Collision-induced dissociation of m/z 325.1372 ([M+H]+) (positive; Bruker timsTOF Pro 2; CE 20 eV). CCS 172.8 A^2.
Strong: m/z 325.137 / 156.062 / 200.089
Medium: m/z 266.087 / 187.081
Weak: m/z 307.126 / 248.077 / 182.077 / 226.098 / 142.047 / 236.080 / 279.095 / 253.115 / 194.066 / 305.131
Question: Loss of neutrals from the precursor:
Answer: H2O (water) to 307.126
Question: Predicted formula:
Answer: C16H18F2N2O3
Question: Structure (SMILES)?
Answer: OCCCN(Cc1noc2c1COCC2)c1ccc(F)c(F)c1
